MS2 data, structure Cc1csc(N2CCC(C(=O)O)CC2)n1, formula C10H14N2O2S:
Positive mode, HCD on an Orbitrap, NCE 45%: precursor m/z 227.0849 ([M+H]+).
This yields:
peak_list = [(55.0539, 4, "C4H7+"), (67.0539, 3, "C5H7+"), (100.0211, 3, "C4H6NS+"), (116.0161, 6), (127.0320, 100, "C5H7N2S+"), (153.0476, 28, "C7H9N2S+"), (179.0633, 4, "C9H11N2S+"), (180.0713, 4, "C9H12N2S+"), (181.0790, 38, "C9H13N2S+"), (191.0633, 6, "C10H11N2S+"), (209.0741, 14, "C10H13N2OS+"), (227.0845, 9, "C10H15N2O2S+")]
